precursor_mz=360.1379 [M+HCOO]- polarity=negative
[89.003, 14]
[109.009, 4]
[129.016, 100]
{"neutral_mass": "315.1394", "formula": "C14H19F2N3O3", "fragments": "129.016 C6H3F2O-; 109.009 C6H2FO-; 89.003 C6HO-", "groups": "amide, urea, benzene ring, aryl fluoride", "smiles": "C(CNC(=O)NCC(C)(C)C(N)=O)Oc1ccc(F)c(F)c1", "instrument": "Bruker timsTOF Pro 2", "collision_energy": "60 eV", "ccs": "184.8"}
